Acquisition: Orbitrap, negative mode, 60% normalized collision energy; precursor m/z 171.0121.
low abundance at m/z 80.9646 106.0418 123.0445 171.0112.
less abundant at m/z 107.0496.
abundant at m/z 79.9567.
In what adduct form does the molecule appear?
[M-H]-
Neutral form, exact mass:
172.0194
Formula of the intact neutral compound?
C7H8O3S
Key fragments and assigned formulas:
79.9567 O3S-
Compound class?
Benzene and substituted derivatives / Benzenesulfonic acids and derivatives
Structural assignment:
Cc1ccc(S(=O)(=O)O)cc1
So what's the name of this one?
P-toluenesulfonic acid
